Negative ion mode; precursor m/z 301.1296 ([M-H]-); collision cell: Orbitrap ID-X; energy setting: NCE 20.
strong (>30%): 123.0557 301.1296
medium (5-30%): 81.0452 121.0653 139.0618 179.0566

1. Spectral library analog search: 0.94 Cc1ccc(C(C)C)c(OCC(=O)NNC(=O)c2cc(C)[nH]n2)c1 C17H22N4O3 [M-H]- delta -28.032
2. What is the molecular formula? C15H18N4O3
3. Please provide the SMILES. CCc1ccc(OCC(=O)NNC(=O)c2cc(C)[nH]n2)cc1
